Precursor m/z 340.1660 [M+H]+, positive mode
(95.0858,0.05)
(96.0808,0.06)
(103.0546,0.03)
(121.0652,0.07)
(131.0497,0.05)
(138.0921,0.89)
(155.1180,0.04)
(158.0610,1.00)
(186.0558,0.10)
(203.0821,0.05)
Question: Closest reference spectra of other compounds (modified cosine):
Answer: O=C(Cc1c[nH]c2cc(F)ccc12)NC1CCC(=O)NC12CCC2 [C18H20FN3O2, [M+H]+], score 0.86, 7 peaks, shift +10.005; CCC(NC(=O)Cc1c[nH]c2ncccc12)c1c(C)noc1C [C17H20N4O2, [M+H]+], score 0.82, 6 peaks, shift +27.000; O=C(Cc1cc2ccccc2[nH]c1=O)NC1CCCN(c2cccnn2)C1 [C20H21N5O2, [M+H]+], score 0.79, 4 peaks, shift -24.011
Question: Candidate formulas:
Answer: C11H23ClFN7O2 (+0.4 ppm), C12H21N9OS (-0.7 ppm), C19H21N3O3 (+1.3 ppm); 45 CHNOPSFCl formulas within 10 ppm
Question: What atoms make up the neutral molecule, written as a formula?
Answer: C19H21N3O3
Question: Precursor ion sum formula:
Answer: C19H22N3O3+
Question: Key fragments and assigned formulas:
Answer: 203.0821 C11H11N2O2+; 186.0558 C11H8NO2+; 158.0610 C10H8NO+; 155.1180 C8H15N2O+; 138.0921 C8H12NO+; 121.0652 C8H9O+; 96.0808 C6H10N+; 95.0858 C7H11+
Question: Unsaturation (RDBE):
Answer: 11
Question: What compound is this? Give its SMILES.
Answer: C1C(=O)NC2CCCCC12NC(=O)Cc1cc2ccccc2c(=O)[nH]1
Question: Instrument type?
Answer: Bruker timsTOF Pro 2
Question: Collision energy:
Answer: 40 eV
Question: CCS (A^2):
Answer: 175.0
